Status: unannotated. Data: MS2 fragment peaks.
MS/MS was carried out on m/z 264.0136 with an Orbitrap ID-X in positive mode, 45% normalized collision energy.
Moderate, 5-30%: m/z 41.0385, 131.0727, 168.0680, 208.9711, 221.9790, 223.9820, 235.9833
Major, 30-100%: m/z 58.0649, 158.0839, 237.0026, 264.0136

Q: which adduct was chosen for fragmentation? [M+H]+
Q: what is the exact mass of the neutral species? 263.0058
Formula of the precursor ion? C11H11BrN3+
Write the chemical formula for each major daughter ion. 223.9820 C8H7BrN3+, 58.0649 C3H8N+, 41.0385 C3H5+
Interpret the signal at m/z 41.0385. C3H5+
Identify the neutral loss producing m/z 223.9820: C3H4
Elemental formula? C11H10BrN3
Degrees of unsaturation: 8
So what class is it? Diazanaphthalenes / Benzodiazines
Which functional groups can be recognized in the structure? benzene ring; pyrimidine; aryl bromide
Inferred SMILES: n1cnc2ccc(Br)cc2c1NCC=C
Identify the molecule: SMER28
